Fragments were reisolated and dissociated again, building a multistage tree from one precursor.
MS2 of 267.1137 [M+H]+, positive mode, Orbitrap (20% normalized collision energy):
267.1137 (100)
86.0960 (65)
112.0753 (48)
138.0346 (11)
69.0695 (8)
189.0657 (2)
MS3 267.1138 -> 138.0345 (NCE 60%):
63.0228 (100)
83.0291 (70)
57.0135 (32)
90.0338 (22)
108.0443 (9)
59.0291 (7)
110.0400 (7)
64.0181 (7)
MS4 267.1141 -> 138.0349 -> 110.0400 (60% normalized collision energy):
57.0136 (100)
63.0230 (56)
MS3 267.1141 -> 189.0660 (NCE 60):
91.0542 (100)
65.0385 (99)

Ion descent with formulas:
C13H16FN2O3+ -(C6H11NO2)-> C7H5FNO+ -(CO)-> C6H5FN+
C13H16FN2O3+ -(C3H7FO)-> C10H9N2O2+
formula: C13H15FN2O3
smiles: O=C(O)c1ccc(NC(=O)N2CCCCC2)c(F)c1
name: 3-fluoro-4-[(piperidine-1-carbonyl)amino]benzoic acid
